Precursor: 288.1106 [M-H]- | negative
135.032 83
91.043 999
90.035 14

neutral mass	289.1175
formula	C13H15N5O3
fragments	91.043 C6H5N-
smiles	CCCOC(=O)c1ccc(NC(=O)Cn2cnnn2)cc1
name	propyl 4-[2-(1H-1,2,3,4-tetrazol-1-yl)acetamido]benzoate
instrument	Bruker timsTOF Pro 2
collision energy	60 eV
ccs	172.5
